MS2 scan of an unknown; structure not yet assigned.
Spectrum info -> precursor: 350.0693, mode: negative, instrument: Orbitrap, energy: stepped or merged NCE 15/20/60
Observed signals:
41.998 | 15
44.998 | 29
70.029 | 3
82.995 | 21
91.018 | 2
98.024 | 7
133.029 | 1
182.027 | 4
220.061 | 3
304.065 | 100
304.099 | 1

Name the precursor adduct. [M+HCOO]-. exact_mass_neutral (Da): 305.0722. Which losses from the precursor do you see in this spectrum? CH2O2 (formic acid from the adduct) to 304.065. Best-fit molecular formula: C15H15NO4S. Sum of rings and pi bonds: 9. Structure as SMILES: CC(O)(CNC(=O)c1cccs1)c1ccc2c(c1)OCO2.
